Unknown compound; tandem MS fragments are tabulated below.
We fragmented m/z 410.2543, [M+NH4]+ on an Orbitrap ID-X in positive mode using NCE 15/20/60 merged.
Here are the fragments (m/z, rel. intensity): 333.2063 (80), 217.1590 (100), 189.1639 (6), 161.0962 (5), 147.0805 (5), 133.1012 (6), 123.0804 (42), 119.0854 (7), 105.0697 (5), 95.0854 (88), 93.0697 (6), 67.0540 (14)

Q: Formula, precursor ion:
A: C22H36NO6+
Q: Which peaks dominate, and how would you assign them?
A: 333.2063 C20H29O4+; 217.1590 C15H21O+; 123.0804 C8H11O+; 95.0854 C7H11+; 67.0540 C5H7+
Q: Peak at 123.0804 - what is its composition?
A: C8H11O+
Q: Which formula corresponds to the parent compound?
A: C22H32O6
Q: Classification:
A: Lipids and lipid-like molecules > Prenol lipids > Sesquiterpenoids
Q: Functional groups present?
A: ester; ketone; epoxide
Q: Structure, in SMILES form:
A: CC(=O)OC1(C)C(OC(=O)C2(C)OC2C)CCC2(C)CC(=O)C(=C(C)C)CC21
Q: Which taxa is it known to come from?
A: Pluchea sagittalis, Pluchea chingoyo
